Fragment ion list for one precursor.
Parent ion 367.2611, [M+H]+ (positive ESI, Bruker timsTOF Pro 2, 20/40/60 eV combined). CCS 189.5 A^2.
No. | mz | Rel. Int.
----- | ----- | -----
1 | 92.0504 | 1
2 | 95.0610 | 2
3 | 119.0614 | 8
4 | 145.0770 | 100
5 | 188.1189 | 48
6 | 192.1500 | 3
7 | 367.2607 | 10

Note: [M+H]+ assumed; M = 367.2611 - 1.0073 = 366.2538 Da.
Q: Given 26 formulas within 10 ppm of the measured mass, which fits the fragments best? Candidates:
C18H39O5P +0.9 ppm, 68%
C18H31FN6O -1.4 ppm, 100%
C21H30N6 +1.7 ppm, 100%
C18H34N6S -7.5 ppm, 100%
C21H35FN2S +9.1 ppm, 69%
Rather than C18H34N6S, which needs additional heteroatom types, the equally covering C21H30N6 is selected (+1.7 ppm, RDBE 10).
My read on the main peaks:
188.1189 C11H14N3+, loss of C10H17N3
145.0770 C9H9N2+, loss of C12H22N4
119.0614 C7H7N2+, loss of C14H24N4
Explained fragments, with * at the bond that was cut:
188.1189 *CN(C)Cc1cn2cc(C)ccc2n1
145.0770 *Cc1cn2cc(C)ccc2n1
119.0614 *c1ccc2nc(*)cn2c1
Candidate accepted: Cc1ccc2nc(CN(C)CC3CCCN(C)C3c3cnn(C)c3)cn2c1, C21H30N6.
